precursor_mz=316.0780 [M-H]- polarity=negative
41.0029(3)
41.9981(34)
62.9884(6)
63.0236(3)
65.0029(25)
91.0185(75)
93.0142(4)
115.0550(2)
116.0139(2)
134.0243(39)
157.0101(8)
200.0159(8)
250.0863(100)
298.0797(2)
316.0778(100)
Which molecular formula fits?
C17H13F2NO3
Can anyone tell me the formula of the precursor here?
C17H12F2NO3-
Which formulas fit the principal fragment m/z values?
250.0863 C16H12NO2-; 134.0243 C7H4NO2-; 91.0185 C6H3O-
What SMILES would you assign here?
O=C(NC1Cc2ccccc2C1)c1ccc2c(c1)OC(F)(F)O2
Instrument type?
Orbitrap ID-X
CE:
NCE 20/30/60 merged
